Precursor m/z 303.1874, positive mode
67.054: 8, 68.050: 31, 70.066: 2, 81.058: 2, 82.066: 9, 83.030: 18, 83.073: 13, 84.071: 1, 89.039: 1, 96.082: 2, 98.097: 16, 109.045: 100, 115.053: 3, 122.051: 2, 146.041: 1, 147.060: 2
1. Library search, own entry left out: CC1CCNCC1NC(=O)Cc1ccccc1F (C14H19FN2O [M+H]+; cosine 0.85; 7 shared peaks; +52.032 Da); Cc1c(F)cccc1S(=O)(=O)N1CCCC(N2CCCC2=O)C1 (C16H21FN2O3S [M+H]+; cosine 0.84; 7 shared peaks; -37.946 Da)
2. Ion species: [M+H-H2O]+
3. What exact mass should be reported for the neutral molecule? 320.1900
4. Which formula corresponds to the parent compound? C18H25FN2O2
5. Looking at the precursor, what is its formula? C18H24FN2O+
6. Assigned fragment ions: 109.045 C7H6F+, 98.097 C6H12N+, 83.073 C5H9N+, 82.066 C5H8N+, 68.050 C4H6N+
7. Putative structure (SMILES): CN(CC(O)C1CC1)C(=O)NCC1(c2ccc(F)cc2)CCC1
8. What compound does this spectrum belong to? 3-(2-cyclopropyl-2-hydroxyethyl)-1-{[1-(4-fluorophenyl)cyclobutyl]methyl}-3-methylurea
9. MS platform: Bruker timsTOF Pro 2
10. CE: 60 eV
11. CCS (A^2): 170.2
